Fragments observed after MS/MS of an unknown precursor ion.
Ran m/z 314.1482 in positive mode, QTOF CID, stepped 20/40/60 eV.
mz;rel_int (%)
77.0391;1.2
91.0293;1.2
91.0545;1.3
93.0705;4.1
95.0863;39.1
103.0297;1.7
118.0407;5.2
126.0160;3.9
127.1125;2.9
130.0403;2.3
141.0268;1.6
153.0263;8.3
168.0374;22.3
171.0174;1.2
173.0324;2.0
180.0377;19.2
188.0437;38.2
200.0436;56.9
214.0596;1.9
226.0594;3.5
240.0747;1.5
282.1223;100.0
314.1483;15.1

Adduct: [M+H]+
Formula: C15H18F3N3O
Smiles: COC1CCCCCC1Nc1nc(C(F)(F)F)ccc1C#N
Name: 2-[(2-methoxycycloheptyl)amino]-6-(trifluoromethyl)pyridine-3-carbonitrile
